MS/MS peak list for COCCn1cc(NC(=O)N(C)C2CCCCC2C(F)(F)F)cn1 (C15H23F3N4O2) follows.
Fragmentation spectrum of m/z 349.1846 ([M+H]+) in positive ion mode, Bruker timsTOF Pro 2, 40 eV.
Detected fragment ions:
Mz 168.077 | intensity 1000 | annotation C7H10N3O2+
Mz 136.051 | intensity 650
Mz 131.067 | intensity 94 | annotation C7H9F2+
Mz 109.041 | intensity 77
Mz 182.116 | intensity 66 | annotation C8H15F3N+
Mz 111.061 | intensity 46
Mz 81.046 | intensity 30
Mz 108.056 | intensity 28
Mz 151.073 | intensity 20 | annotation C7H10F3+
